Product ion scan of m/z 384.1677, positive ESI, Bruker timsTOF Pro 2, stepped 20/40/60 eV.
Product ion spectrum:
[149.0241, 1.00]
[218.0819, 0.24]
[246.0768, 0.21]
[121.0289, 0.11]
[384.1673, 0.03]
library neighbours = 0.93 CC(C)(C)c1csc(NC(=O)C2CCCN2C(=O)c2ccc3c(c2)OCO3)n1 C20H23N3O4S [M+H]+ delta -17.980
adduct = [M+H]+
candidate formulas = C12H27ClN7O3P (+0.7 ppm), C15H28F2N3O2PS (-1.0 ppm), C19H21N5O4 (+2.8 ppm), C14H30ClN5OS2 (+6.2 ppm); 80 CHNOPSFCl formulas within 10 ppm
formula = C19H21N5O4
smiles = Cc1nc2n(n1)CCN(C(=O)C1CCCN1C(=O)c1ccc3c(c1)OCO3)C2
